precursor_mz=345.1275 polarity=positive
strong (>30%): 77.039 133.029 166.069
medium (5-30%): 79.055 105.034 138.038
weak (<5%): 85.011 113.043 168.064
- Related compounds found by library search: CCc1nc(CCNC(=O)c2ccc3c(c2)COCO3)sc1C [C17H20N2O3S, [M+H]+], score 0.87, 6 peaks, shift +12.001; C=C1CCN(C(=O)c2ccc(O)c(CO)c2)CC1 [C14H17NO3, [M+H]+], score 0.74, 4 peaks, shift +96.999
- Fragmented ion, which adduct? [M+H]+
- Deduce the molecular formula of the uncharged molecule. C18H20N2O3S
- Precursor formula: C18H21N2O3S+
- Suggested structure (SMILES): O=C(NCCc1nc2c(s1)CCCC2)c1ccc2c(c1)COCO2
- Instrument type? Bruker timsTOF Pro 2
- Which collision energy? 60 eV
- CCS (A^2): 185.9
